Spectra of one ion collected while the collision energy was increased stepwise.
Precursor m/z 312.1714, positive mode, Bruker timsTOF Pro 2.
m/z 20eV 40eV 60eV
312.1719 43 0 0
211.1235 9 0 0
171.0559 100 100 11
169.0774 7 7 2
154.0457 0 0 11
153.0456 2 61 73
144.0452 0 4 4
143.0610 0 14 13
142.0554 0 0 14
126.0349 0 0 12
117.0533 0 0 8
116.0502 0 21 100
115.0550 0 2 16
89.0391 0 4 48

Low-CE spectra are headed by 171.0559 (C10H7N2O+); high-CE spectra are headed by 116.0502 (C8H6N+).
1. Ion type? [M+H]+
2. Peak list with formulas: 171.0559 C10H7N2O+; 153.0456 C10H5N2+; 143.0610 C9H7N2+; 126.0349 C9H4N+; 116.0502 C8H6N+; 89.0391 C7H5+
3. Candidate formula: C18H21N3O2
4. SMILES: CC1CN(C(=O)c2ccccc2-c2cn[nH]c2)CC(C2CC2)O1
